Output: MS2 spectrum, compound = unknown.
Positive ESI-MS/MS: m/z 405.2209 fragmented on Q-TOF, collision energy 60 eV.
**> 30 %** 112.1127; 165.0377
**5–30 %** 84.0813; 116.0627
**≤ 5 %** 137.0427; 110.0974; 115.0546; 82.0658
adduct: [M+H]+
neutral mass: 404.2134
fragments: 165.0377 C9H9OS+; 137.0427 C8H9S+; 116.0627 C9H8+; 112.1127 C7H14N+; 84.0813 C5H10N+
diagnostic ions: 84.0813 = tetrahydropyridinium (piperidine type)
formula: C22H32N2O3S
rdbe: 8
groups: amide; tertiary amine; benzene ring; piperidine
smiles: CCN1CCC(N(C(=O)CCS(=O)(=O)c2ccc3c(c2)CCC3)C2CC2)CC1
